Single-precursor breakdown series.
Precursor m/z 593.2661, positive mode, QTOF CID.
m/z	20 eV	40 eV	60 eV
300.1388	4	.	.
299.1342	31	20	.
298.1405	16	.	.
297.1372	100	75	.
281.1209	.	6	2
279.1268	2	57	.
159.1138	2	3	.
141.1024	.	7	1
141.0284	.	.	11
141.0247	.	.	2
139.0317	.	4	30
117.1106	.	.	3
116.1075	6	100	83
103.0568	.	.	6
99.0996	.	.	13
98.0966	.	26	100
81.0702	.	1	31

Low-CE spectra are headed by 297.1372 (C15H22ClN2O2+); high-CE spectra are headed by 98.0966 (C6H12N+).
ADDUCT: [2M+H]+
FORMULA: C15H21ClN2O2
SMILES: CC(NC(=O)NCC1CCCC1O)c1ccccc1Cl
